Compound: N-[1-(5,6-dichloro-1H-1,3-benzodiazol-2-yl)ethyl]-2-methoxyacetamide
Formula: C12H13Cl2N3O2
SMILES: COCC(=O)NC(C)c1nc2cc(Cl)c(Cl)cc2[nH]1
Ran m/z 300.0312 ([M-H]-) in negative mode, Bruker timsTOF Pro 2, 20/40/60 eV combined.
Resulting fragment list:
Low: 148.991 177.010. Mid: 175.007 184.968. High: 210.984 228.010 300.032.
CCS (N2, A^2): 166.6
